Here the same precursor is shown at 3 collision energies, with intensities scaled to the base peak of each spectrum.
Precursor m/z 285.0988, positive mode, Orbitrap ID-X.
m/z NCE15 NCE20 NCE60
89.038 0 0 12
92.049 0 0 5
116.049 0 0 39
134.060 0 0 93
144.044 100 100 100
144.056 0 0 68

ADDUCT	[M+H]+
FORMULA	C14H12N4O3
SMILES	COC(=O)c1[nH]ncc1NC(=O)c1ccc2cc[nH]c2c1
